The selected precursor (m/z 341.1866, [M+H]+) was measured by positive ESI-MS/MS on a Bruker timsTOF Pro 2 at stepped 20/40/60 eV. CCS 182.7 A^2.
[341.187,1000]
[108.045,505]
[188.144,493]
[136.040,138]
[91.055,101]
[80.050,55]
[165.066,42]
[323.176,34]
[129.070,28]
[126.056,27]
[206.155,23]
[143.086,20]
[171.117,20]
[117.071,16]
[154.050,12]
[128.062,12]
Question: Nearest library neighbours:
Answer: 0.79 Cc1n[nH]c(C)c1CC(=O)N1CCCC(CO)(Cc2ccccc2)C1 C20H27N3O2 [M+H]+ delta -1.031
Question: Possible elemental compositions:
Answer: C14H30Cl2N4O (-1.0 ppm), C20H24N2O3 (+1.9 ppm), C18H29O4P (-3.0 ppm), C16H28F3O2P (+4.2 ppm), C15H24F4N2O2 (+5.7 ppm); 41 CHNOPSFCl formulas within 10 ppm
Question: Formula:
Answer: C20H24N2O3
Question: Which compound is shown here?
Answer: 6-[4-benzyl-4-(hydroxymethyl)piperidine-1-carbonyl]-4-methylpyridin-2-ol
Question: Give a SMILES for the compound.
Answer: Cc1cc(O)nc(C(=O)N2CCC(CO)(Cc3ccccc3)CC2)c1
